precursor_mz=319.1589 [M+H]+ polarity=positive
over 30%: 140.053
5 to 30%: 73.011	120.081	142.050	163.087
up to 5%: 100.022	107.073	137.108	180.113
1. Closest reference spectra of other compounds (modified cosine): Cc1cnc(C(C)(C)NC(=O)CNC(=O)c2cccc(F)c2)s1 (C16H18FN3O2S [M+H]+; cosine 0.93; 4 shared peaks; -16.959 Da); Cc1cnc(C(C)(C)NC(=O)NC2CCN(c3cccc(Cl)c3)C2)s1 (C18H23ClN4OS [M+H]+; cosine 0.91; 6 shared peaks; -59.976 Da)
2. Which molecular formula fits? C16H22N4OS
3. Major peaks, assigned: 163.087 C9H11N2O+, 140.053 C7H10NS+, 120.081 C8H10N+
4. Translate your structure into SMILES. Cc1ccc(CCNC(=O)NC(C)(C)c2ncc(C)s2)cn1
5. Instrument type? Bruker timsTOF Pro 2
6. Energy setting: 40 eV
7. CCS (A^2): 167.5
